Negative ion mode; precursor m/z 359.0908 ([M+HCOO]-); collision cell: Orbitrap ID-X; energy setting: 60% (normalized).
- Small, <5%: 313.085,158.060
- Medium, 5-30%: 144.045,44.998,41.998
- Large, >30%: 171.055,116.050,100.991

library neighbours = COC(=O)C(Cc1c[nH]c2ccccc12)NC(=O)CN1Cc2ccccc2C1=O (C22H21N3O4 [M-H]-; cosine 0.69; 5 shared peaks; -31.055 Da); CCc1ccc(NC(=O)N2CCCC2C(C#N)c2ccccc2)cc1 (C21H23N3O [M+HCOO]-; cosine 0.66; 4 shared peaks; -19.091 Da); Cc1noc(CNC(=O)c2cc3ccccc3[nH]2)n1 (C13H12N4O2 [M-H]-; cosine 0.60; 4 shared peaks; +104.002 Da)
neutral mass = 314.0934
formula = C16H15ClN4O
rdbe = 11
smiles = O=C(c1cc2ccccc2[nH]1)N1CC(Cn2cc(Cl)cn2)C1
